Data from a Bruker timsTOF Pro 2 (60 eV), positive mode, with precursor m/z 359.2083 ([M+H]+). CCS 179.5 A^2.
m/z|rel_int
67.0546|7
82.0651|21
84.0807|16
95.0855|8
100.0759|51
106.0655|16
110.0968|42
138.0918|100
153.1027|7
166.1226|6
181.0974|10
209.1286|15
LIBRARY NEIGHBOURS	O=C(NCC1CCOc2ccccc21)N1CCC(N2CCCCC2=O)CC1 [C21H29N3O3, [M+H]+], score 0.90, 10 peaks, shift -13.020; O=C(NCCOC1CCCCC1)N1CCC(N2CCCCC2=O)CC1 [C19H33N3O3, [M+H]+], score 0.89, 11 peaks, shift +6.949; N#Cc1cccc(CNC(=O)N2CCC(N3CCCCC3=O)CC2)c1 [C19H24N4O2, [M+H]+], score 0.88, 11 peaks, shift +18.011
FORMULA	C19H26N4O3
FRAGMENTS	138.0918 C8H12NO+, 110.0968 C7H12N+, 106.0655 C7H8N+, 100.0759 C5H10NO+, 82.0651 C5H8N+
SMILES	NC(=O)c1ccc(CNC(=O)N2CCC(N3CCCCC3=O)CC2)cc1
